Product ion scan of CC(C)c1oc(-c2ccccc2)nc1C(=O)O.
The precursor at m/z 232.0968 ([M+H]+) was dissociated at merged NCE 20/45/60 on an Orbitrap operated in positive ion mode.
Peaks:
- faint [<5%]: 186.0913 [C12H12NO+]	158.0963 [C11H12N+]	89.0382
- moderate [5-30%]: 144.0443 [C9H6NO+]	105.0333	43.0541 [C3H7+]	41.0385 [C3H5+]
- intense [>30%]: 232.0964 [C13H14NO3+]	116.0492 [C8H6N+]
